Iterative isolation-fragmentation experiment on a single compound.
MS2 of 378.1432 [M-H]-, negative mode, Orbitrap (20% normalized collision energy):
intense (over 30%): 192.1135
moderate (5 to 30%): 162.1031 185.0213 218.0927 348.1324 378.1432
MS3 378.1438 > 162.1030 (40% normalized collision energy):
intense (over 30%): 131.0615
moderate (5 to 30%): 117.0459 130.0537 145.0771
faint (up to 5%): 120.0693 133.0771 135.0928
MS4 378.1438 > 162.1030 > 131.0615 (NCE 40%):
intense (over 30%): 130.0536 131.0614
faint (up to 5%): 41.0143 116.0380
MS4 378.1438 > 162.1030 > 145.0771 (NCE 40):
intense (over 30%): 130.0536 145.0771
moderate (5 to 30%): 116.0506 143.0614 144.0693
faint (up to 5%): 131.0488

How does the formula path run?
C19H19F3N3O2- -(C10H7F3O2)-> C9H12N3- -(CH5N)-> C8H7N2-
C19H19F3N3O2- -(C10H7F3O2)-> C9H12N3- -(H3N)-> C9H9N2-
- Which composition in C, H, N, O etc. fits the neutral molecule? C19H20F3N3O2
- Tentative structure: C1Cc2[nH]cnc2C2(CCOCC2)N1C(=O)Cc1ccc(C(F)(F)F)cc1
